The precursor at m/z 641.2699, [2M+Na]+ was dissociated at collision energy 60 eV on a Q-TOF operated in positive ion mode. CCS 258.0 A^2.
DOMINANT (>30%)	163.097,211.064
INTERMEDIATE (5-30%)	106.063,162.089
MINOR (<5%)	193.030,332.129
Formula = C16H23NO3S
Fragments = 332.129 C16H23NNaO3S+, 193.030 C8H10NaO2S+, 162.089 C8H13NNaO+, 106.063 C5H9NNa+
Groups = amide; methoxy; benzene ring
Smiles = COc1cccc(CS(=O)C(C)C(=O)NC2CCCC2)c1
